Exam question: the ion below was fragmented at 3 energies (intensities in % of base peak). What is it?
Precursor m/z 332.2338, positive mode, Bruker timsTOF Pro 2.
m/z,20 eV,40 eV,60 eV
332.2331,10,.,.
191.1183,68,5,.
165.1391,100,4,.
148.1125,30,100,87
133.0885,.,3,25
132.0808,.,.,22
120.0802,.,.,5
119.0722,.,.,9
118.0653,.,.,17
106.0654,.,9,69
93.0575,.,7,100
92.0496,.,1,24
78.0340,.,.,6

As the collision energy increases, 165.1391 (C10H17N2+) gives way to 93.0575 (C6H7N+) as the dominant ion.
So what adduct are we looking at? [M+H]+. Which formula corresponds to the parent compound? C19H29N3O2. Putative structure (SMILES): CC(C)CC(NC(=O)NC1CCOC(C2CC2)C1)c1ccccn1.
